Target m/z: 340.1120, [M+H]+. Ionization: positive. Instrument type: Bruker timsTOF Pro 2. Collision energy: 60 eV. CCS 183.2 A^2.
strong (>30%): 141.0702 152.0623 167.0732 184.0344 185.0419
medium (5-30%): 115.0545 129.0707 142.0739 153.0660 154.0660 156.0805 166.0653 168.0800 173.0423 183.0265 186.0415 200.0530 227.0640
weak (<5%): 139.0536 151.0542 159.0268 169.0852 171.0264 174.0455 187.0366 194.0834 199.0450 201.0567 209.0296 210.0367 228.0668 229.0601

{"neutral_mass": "339.1041", "precursor_ion": "C18H18N3O2S+", "fragments": "227.0640 C13H11N2S+; 210.0367 C13H8NS+; 129.0707 C10H9+", "formula": "C18H17N3O2S", "rdbe": "12", "groups": "amide; benzene ring; thiazole", "smiles": "c12ccccc1c(-c1csc(NC(=O)C(C)NC(C)=O)n1)ccc2", "name": "2-acetamido-N-[4-(naphthalen-1-yl)-1,3-thiazol-2-yl]propanamide"}
